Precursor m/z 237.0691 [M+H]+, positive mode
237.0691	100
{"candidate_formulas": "C11H12N2O2S (-0.5 ppm), C10H14ClFO3 (+1.2 ppm), C9H14FO4P (+1.9 ppm), C19H8 (-3.3 ppm), C8H10F2N2O4 (+4.1 ppm); 10 CHNOPSFCl formulas within 5 ppm", "formula": "C11H12N2O2S", "precursor_ion": "C11H13N2O2S+", "instrument": "Orbitrap ID-X", "collision_energy": "NCE 20"}
